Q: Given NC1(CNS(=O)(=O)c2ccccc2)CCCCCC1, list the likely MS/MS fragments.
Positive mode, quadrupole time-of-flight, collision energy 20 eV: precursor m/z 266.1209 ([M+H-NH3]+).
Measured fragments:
67.055|9 [C5H7+]
77.039|14 [C6H5+]
109.101|28 [C8H13+]
124.111|3 [C8H14N+]
125.121|3 [C8H15N+]
141.001|93 [C6H5O2S+]
142.997|5
158.026|3 [C6H8NO2S+]
170.028|100 [C7H8NO2S+]
171.025|3
172.023|4
184.043|2 [C8H10NO2S+]
266.122|35 [C14H20NO2S+]
CCS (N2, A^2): 154.7
